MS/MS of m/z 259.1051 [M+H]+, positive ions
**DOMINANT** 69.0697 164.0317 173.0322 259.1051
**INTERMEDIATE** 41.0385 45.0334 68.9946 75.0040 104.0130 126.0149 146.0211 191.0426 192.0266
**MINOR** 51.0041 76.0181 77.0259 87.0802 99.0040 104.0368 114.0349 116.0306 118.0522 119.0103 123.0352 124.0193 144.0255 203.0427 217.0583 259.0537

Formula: C12H13F3N2O
Fragments: 173.0322 C7H4F3N2+, 146.0211 C6H3F3N+, 104.0130 C6H2NO+, 69.0697 C5H9+, 45.0334 C2H5O+
Rdbe: 6
Groups: pyridine, trifluoromethyl
Smiles: CC(C)C1COC(c2cc(C(F)(F)F)ccn2)=N1
Instrument: Orbitrap ID-X, MSn scans merged into one pseudo-MS2
Collision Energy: merged NCE 20/30/40/60
